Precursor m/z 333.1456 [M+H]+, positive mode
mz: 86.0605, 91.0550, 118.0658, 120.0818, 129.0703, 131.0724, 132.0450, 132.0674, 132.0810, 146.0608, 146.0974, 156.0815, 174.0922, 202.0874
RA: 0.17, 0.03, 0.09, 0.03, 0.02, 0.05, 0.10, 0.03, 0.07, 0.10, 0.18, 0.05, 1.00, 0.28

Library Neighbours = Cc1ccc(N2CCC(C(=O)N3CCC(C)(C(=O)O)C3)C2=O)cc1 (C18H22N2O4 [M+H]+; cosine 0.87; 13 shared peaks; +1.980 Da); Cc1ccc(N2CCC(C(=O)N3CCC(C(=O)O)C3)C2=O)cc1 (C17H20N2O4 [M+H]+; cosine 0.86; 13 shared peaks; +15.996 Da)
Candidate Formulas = C11H26Cl2N4O3 (+0.4 ppm), C10H26ClN4O4P (+0.9 ppm), C15H25FN2OS2 (-2.7 ppm), C17H20N2O5 (+3.3 ppm), C12H26F2N2O2S2 (-6.2 ppm); 58 CHNOPSFCl formulas within 10 ppm
Formula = C17H20N2O5
Rdbe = 9
Name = 4-[1-(4-methylphenyl)-2-oxopyrrolidine-3-carbonyl]morpholine-2-carboxylic acid
Smiles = Cc1ccc(N2CCC(C(=O)N3CCOC(C(=O)O)C3)C2=O)cc1
Instrument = Bruker timsTOF Pro 2
Collision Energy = 40 eV
